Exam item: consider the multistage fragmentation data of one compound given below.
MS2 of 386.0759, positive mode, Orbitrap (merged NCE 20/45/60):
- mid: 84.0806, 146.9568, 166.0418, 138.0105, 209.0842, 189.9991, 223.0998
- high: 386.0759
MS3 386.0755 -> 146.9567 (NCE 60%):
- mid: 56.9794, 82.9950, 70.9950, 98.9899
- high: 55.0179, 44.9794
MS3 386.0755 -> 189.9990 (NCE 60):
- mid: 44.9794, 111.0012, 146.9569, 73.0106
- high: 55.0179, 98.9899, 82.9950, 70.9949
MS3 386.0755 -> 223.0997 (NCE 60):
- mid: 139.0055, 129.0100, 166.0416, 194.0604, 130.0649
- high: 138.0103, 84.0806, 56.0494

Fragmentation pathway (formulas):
C16H21ClN3O2S2+ -(C12H18ClN3)-> C4H3O2S2+
C16H21ClN3O2S2+ -(C10H13ClN2)-> C6H8NO2S2+
C16H21ClN3O2S2+ -(C4H5NO2S2)-> C12H16ClN2+
{"adduct": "[M+H]+", "formula": "C16H20ClN3O2S2", "smiles": "O=S(=O)(NCCN1CCN(c2ccc(Cl)cc2)CC1)c1cccs1"}
